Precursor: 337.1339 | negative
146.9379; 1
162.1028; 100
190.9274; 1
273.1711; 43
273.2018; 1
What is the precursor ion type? [M-H]-
What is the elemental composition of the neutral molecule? C15H22N4O3S
Annotated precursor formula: C15H21N4O3S-
What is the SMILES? Cc1cc2c(cc1NC(=O)NC1CCCC1)N(C)S(=O)(=O)N2C
Which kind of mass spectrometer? Orbitrap ID-X
Energy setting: 20% (normalized)
